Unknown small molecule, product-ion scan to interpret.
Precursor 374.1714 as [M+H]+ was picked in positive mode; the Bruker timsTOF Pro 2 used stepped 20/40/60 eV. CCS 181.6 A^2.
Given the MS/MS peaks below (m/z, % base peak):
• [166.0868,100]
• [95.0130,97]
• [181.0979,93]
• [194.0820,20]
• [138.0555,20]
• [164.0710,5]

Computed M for [M+H]+: 374.1714 - 1.0073 = 373.1641
Candidates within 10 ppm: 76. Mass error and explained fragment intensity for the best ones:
C12H23N9O3S -0.9 ppm, 100%
C19H23N3O5 +0.9 ppm, 100%
C16H24FN3O6 -2.1 ppm, 100%
C20H19N7O -2.6 ppm, 100%
Fragments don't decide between C19H23N3O5 and C20H19N7O here. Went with C19H23N3O5 (+0.9 ppm, RDBE 10).
Observed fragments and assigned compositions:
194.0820 C10H12NO3+, loss of C9H12N2O2
181.0979 C9H13N2O2+, loss of C10H11NO3
166.0868 C9H12NO2+, loss of C10H12N2O3
164.0710 C9H10NO2+, loss of C10H14N2O3
138.0555 C7H8NO2+, loss of C12H16N2O3
95.0130 C5H3O2+, loss of C14H21N3O3
Bond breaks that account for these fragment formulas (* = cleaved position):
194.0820 *C(=O)C(NC(=O)c1ccco1)C(C)C
181.0979 *N1CCN(C(=O)c2ccco2)CC1
166.0868 *C(NC(=O)c1ccco1)C(C)C
164.0710 *C(NC(=O)c1ccco1)C(C)C
ID: CC(C)C(NC(=O)c1ccco1)C(=O)N1CCN(C(=O)c2ccco2)CC1  FORMULA: C19H23N3O5
